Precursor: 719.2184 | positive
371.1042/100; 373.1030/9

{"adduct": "[2M+Na]+", "neutral_mass": "348.1144", "formula": "C17H20N2O4S", "precursor_ion": "C34H40N4NaO8S2+", "instrument": "Bruker timsTOF Pro 2", "collision_energy": "40 eV", "ccs": "254.2"}
